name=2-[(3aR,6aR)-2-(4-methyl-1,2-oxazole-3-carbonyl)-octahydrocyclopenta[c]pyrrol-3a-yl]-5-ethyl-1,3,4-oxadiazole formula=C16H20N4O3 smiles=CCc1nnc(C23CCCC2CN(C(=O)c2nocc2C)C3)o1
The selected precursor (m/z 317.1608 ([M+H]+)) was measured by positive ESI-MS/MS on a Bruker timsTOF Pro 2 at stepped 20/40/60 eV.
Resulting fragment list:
mass_to_charge = { 317.1619,110.0242,234.1241,179.1177,93.0708,261.1353,178.1036,206.1291 };
h = { 100,27,10,8,5,5,5,5 };
CCS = 173.4
